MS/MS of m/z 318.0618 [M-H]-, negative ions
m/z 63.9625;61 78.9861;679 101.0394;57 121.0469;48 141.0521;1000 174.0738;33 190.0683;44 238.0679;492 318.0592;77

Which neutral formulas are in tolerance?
C13H15F2NO4S (+0.3 ppm), C16H12ClF2N3 (+0.9 ppm), C9H14N5O6P (+2.8 ppm), C7H16F2N5O3PS (+3.5 ppm), C16H14FNO3S (+3.9 ppm); 65 CHNOPSFCl formulas within 10 ppm
State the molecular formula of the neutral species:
C13H15F2NO4S
What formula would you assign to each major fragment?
238.0679 C12H10F2NO2-; 141.0521 C8H7F2-; 101.0394 C8H5-; 78.9861 CH3O2S-; 63.9625 O2S-
Determine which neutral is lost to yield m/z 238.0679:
CH4O2S
Structure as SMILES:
Cc1cc(F)c(CC(=O)NC2CS(=O)(=O)CC2O)cc1F
Name:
2-(2,5-difluoro-4-methylphenyl)-N-[(3S,4S)-4-hydroxy-1,1-dioxo-1lambda6-thiolan-3-yl]acetamide
Instrument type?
Bruker timsTOF Pro 2
Collision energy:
stepped 20/40/60 eV
Collision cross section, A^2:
180.2
